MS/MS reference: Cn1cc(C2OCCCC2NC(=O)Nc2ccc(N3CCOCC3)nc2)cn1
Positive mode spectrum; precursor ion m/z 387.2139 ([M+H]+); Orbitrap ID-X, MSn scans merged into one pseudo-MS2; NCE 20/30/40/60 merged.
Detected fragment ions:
strong (>30%): 95.060 162.066 165.102 206.093 223.119
medium (5-30%): 42.034 54.034 68.049 82.029 83.049 109.076 137.035 137.071 182.129 387.214
weak (<5%): 135.055
